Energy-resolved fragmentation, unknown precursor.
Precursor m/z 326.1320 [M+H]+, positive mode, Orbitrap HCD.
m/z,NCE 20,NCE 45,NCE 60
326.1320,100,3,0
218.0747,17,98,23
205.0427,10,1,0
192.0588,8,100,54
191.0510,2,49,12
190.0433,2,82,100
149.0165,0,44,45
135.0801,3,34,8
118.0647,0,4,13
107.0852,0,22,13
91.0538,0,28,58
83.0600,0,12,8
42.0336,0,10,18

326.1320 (C18H20N3OS+) rules the low-energy spectrum, and 190.0433 (C9H8N3S+) rules the high-energy one.
{"formula": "C18H19N3OS", "smiles": "Cc1ccccc1OCCSc1nnc(C)n1-c1ccccc1", "name": "2-methylphenyl2-[(5-methyl-4-phenyl-4H-1,2,4-triazol-3-yl)thio]ethylether"}
